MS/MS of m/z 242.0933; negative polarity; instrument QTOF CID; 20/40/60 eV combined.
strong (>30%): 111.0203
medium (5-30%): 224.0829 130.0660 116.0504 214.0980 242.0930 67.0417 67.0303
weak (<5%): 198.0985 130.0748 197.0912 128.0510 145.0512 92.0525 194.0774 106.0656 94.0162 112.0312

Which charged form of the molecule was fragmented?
[M-H]-
Assign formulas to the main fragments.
224.0829 C13H10N3O-; 130.0660 C9H8N-; 116.0504 C8H6N-
Write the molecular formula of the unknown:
C13H13N3O2
Anyone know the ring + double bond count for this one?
9
What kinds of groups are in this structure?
amide, alcohol, benzene ring, pyrazole
Compound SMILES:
C(=O)(c1cc[nH]n1)N1CC(O)Cc2ccccc21
